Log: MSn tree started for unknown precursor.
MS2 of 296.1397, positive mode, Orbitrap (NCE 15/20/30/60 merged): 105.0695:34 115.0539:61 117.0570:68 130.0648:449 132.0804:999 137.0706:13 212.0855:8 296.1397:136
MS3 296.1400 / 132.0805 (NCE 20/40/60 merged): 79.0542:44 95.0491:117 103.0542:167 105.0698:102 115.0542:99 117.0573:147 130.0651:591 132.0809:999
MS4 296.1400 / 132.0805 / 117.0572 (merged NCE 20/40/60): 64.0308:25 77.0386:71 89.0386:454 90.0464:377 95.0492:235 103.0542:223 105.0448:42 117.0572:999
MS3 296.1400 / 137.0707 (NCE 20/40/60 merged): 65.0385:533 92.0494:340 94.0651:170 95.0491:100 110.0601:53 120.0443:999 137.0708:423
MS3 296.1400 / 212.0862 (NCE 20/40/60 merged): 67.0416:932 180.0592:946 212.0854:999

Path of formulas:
C17H18N3O2+, minus C8H8N2O2 gives C9H10N+, minus CH3 gives C8H7N+
C17H18N3O2+, minus C10H9NO gives C7H9N2O+
Q: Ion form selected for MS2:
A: [M+H]+
Q: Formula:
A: C17H17N3O2
Q: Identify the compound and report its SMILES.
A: c1cc(NC(=O)C2Cc3ccccc3CN2)ccc1C(N)=O
